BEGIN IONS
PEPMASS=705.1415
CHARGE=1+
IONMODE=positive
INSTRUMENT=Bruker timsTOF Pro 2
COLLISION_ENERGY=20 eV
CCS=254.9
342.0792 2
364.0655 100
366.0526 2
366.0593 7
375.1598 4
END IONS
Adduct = [2M+Na]+
Formula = C15H19NO4S2
